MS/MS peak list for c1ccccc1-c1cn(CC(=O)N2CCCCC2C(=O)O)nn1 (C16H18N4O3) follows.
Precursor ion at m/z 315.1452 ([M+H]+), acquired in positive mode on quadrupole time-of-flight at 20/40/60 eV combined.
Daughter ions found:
-----
MZ:82.0654 | abundance:0.05
MZ:84.0810 | abundance:0.25
MZ:91.0544 | abundance:0.07
MZ:112.0761 | abundance:0.16
MZ:114.0918 | abundance:0.05
MZ:128.0710 | abundance:0.06
MZ:130.0659 | abundance:0.04
MZ:142.0870 | abundance:0.09
MZ:146.0719 | abundance:0.14
MZ:170.0818 | abundance:0.07
MZ:204.0775 | abundance:0.03
MZ:287.1400 | abundance:0.02
MZ:315.1462 | abundance:1.00
-----
